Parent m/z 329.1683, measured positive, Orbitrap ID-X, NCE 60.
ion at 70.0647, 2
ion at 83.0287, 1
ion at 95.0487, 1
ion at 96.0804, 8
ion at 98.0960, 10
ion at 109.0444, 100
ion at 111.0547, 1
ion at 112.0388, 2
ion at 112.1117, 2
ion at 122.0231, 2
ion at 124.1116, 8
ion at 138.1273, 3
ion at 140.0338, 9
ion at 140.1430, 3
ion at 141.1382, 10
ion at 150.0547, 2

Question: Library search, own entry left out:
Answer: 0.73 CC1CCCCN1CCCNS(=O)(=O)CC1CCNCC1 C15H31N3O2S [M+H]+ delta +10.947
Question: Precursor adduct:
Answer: [M+H]+
Question: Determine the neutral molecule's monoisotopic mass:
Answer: 328.1621
Question: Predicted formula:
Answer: C16H25FN2O2S
Question: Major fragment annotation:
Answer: 141.1382 C8H17N2+, 109.0444 C7H6F+, 98.0960 C6H12N+
Question: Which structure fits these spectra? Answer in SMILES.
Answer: CC(C)N1CCC(CNS(=O)(=O)Cc2ccc(F)cc2)CC1
